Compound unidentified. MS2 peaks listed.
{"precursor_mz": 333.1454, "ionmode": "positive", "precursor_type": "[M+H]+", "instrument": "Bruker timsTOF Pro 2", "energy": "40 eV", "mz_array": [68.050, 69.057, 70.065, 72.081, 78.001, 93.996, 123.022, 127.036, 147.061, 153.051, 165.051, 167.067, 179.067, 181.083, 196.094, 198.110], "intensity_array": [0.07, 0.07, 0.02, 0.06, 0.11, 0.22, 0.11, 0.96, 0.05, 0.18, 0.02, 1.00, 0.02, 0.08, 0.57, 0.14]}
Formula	C15H22F2N2O2S
Smiles	CC(C)N(C)S(=O)(=O)N1CCCC(c2cc(F)ccc2F)C1
